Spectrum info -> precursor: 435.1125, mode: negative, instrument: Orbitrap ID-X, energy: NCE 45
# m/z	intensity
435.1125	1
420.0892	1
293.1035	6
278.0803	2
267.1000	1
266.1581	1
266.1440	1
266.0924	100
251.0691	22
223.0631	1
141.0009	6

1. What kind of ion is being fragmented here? [M-H]-
2. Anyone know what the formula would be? C22H20N4O4S
3. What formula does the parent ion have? C22H19N4O4S-
4. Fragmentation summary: 293.1035 C16H13N4O2-; 266.0924 C15H12N3O2-
5. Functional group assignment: methoxy, sulfonamide, benzene ring, pyrazole, pyrimidine
6. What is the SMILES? COc1ccc(-c2cc3nc4c(c(=O)n3[nH]2)CN(S(=O)(=O)c2ccccc2)CC4)cc1
